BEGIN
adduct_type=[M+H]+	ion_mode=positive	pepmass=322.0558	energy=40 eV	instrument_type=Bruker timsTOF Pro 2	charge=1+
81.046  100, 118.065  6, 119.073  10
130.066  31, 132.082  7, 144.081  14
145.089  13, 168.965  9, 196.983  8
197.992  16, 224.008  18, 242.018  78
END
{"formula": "C14H16BrN3O", "smiles": "Brc1ccccc1C1CN(Cc2c[nH]cn2)CCO1"}
